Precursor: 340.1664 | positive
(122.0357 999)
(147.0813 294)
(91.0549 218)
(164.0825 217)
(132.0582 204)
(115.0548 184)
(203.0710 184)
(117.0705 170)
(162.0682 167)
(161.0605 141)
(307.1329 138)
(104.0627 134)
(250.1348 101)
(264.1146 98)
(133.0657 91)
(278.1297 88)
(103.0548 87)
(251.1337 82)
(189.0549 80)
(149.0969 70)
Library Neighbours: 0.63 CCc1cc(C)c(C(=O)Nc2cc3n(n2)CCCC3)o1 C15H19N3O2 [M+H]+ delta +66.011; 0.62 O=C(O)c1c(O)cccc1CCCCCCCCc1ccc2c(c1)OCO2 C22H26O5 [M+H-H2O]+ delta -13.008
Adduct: [M+H]+
Formula: C19H21N3O3
Name: 7-methoxy-3,5-dimethyl-N-{4H,5H,6H,7H-pyrazolo[1,5-a]pyridin-2-yl}-1-benzofuran-2-carboxamide
Smiles: o1c(C(=O)Nc2cc3n(n2)CCCC3)c(C)c2cc(C)cc(OC)c12
Instrument: Bruker timsTOF Pro 2
Collision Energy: 60 eV
Ccs: 187.6
